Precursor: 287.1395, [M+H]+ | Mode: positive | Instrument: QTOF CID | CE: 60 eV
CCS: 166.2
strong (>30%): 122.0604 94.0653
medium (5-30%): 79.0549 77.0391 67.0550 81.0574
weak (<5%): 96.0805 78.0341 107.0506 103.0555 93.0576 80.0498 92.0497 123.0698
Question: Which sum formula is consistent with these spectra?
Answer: C16H18N2O3
Question: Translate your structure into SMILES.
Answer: c1ccc(C(CC(=O)O)NC(=O)c2ccc(C)n2C)cc1
Question: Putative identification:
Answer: 3-[(1,5-dimethyl-1H-pyrrol-2-yl)formamido]-3-phenylpropanoic acid
